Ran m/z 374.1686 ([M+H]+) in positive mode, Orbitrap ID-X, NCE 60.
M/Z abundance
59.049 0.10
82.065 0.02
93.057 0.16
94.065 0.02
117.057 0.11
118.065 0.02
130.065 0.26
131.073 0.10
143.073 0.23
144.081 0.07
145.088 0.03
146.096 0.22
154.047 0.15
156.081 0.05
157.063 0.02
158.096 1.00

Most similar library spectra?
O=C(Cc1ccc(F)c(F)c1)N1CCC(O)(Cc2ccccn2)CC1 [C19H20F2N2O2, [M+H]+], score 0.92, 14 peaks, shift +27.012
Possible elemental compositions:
C17H22F3N3O3 (0.0 ppm), C15H24F5N3S (+0.6 ppm), C13H28ClN3O7 (-0.7 ppm); 41 CHNOPSFCl formulas within 5 ppm
Formula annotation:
C17H22F3N3O3
SMILES:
CC(C)(NC(=O)C(F)(F)F)C(=O)N1CCC(O)(Cc2ccccn2)CC1
